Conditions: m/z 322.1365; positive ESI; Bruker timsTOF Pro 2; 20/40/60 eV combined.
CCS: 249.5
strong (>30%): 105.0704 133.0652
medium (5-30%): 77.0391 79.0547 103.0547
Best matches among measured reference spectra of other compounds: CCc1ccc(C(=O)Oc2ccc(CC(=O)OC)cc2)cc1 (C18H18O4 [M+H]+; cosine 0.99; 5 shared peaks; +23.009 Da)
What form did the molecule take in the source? [M+H]+
Assigned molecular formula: C16H17F2N3O2
Which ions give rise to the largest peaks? 133.0652 C9H9O+; 105.0704 C8H9+; 103.0547 C8H7+; 77.0391 C6H5+
Are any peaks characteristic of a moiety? 77.0391 = phenyl
Compound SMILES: Cc1cc(C)cc(C(=O)NC2(c3noc(C(F)F)n3)CCC2)c1
